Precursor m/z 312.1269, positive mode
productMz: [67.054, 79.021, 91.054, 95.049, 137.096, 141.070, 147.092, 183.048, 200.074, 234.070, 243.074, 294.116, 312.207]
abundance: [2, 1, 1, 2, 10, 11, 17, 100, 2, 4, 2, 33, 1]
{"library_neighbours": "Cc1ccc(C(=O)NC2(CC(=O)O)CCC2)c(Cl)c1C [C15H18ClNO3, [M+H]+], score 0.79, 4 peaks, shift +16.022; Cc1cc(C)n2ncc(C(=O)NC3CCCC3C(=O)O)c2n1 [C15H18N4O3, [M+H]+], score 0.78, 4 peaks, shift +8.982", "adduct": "[M+H]+", "formula": "C15H21NO4S", "precursor_ion": "C15H22NO4S+", "fragments": "294.116 C15H20NO3S+; 183.048 C9H11O2S+", "smiles": "CC(C)c1ccc(S(=O)(=O)NC2CCC(C(=O)O)C2)cc1", "instrument": "Orbitrap ID-X", "collision_energy": "NCE 20"}
